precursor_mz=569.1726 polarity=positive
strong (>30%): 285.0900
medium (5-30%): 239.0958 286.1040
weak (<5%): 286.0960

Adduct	[2M+H]+
Formula	C12H16N2O4S
Precursor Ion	C24H33N4O8S2+
Fragments	285.0900 C12H17N2O4S+
Instrument	Bruker timsTOF Pro 2
Collision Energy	20 eV
Ccs	222.0
